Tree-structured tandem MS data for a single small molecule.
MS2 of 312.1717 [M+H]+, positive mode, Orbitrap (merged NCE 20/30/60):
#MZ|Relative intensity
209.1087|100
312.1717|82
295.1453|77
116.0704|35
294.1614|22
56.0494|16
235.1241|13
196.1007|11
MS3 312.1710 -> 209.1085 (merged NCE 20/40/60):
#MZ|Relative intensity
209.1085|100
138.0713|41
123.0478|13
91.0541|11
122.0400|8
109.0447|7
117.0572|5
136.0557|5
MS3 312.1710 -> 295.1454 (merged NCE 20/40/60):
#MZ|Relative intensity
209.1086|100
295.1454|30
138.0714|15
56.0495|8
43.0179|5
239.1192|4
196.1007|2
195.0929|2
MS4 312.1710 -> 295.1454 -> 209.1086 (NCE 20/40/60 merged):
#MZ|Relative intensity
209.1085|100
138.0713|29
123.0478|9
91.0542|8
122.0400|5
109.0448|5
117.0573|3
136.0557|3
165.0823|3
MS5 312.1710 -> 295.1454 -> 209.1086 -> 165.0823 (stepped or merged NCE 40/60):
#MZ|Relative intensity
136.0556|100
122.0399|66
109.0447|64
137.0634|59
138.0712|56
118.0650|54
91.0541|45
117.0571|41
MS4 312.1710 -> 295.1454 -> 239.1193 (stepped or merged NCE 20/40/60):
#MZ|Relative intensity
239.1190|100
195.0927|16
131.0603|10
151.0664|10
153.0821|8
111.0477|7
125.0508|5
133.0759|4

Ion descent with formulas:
C15H23FN3O3+ -(C4H9NO2)-> C11H14FN2O+
C15H23FN3O3+ -(H3N)-> C15H20FN2O3+ -(C4H6O2)-> C11H14FN2O+ -(C2H4O)-> C9H10FN2+
C15H23FN3O3+ -(H3N)-> C15H20FN2O3+ -(C3H4O)-> C12H16FN2O2+
Which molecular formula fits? C15H22FN3O3. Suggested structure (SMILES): CC(=O)N(CC(O)CN)c1ccc(N2CCOCC2)c(F)c1. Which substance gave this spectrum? BL6BV7F8EG.
